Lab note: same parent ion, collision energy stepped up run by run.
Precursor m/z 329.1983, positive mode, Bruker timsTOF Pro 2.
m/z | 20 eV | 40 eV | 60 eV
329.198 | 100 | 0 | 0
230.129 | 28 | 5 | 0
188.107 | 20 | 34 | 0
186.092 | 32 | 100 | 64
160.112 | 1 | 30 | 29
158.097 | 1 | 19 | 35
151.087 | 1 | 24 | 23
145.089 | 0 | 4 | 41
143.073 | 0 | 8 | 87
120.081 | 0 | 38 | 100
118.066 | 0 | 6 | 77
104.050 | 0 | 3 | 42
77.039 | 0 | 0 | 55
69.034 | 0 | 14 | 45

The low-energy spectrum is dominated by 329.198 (C18H25N4O2+), the high-energy spectrum by 120.081 (C8H10N+).
adduct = [M+H]+
fragments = 230.129 C13H16N3O+, 160.112 C11H14N+, 158.097 C11H12N+, 151.087 C8H11N2O+, 145.089 C10H11N+, 143.073 C10H9N+, 120.081 C8H10N+, 118.066 C8H8N+
formula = C18H24N4O2
smiles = CC(=O)NC(C)(C)c1noc(C2CCN(c3ccccc3)C2C)n1
name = N-{2-[5-(2-methyl-1-phenylpyrrolidin-3-yl)-1,2,4-oxadiazol-3-yl]propan-2-yl}acetamide
